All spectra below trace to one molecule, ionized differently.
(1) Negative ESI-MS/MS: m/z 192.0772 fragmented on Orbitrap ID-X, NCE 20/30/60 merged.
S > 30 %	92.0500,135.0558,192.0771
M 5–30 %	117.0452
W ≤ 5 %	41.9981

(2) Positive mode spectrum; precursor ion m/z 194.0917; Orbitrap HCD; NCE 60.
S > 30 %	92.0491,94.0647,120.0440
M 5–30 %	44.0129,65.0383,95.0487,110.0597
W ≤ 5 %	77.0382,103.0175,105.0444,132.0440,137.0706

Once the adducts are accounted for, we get 193.0845 from 192.0772 as [M-H]-; 193.0844 from 194.0917 as [M+H]+.
Formula: C9H11N3O2
Fragments: from the [M-H]- precursor, 135.0558 C7H7N2O-, 117.0452 C7H5N2-, 92.0500 C6H6N-
Smiles: O=C(CN)Nc1ccc(C(N)=O)cc1
Name: 4-(2-aminoacetamido)benzamide
